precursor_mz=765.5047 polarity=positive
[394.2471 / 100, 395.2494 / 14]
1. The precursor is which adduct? [2M+Na]+
2. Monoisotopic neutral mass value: 371.2573
3. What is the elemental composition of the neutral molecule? C22H33N3O2
4. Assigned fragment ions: 394.2471 C22H33N3NaO2+
5. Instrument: Bruker timsTOF Pro 2
6. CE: 60 eV
7. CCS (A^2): 277.7
